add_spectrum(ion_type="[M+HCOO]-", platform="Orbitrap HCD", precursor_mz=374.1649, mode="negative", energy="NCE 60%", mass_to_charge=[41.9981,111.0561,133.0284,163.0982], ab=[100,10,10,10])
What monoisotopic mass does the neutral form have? 329.1663
Empirical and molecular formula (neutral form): C14H21F2N5O2
What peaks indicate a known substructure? 41.9981 = cyanate
Can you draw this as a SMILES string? N(C(=O)N1CCNC(=O)C1C)c1cnn(CC(C)C)c1C(F)F
